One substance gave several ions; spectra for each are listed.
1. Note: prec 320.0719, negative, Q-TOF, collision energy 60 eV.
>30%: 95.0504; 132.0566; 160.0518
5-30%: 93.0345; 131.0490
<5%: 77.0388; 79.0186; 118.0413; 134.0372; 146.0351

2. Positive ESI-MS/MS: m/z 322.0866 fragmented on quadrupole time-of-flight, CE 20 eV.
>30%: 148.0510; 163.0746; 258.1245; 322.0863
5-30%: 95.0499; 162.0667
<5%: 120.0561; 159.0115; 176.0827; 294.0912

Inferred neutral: 321.0792 from 320.0719 as [M-H]-; 321.0793 from 322.0866 as [M+H]+
Formula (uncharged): C14H15N3O4S. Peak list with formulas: from the [M+H]+ precursor, 294.0912 C13H16N3O3S+; 162.0667 C8H8N3O+; 148.0510 C7H6N3O+; 120.0561 C6H6N3+; 95.0499 C6H7O+. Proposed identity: 4-[(2,5-dimethylfuran-3-yl)sulfonyl]-3-methyl-1H,2H,3H,4H-pyrido[2,3-b]pyrazin-2-one. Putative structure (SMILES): Cc1cc(S(=O)(=O)N2c3ncccc3NC(=O)C2C)c(C)o1.
